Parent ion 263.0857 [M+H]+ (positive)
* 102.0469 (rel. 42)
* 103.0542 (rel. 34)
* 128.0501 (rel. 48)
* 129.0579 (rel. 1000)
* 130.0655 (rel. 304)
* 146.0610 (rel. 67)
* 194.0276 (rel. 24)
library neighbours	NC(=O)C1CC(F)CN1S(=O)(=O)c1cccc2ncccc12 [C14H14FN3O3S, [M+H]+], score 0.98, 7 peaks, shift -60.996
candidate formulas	C8H17F3N2S2 (-0.4 ppm), C11H8F2N6 (+2.2 ppm), C13H14N2O2S (+3.1 ppm), C10H13ClF2N4 (-4.8 ppm), C9H14N2O7 (-6.4 ppm); 33 CHNOPSFCl formulas within 10 ppm
formula	C13H14N2O2S
name	5-(pyrrolidine-1-sulfonyl)quinoline
smiles	C1CCCN1S(=O)(=O)c1cccc2ncccc12
instrument	Bruker timsTOF Pro 2
collision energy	40 eV
ccs	158.0
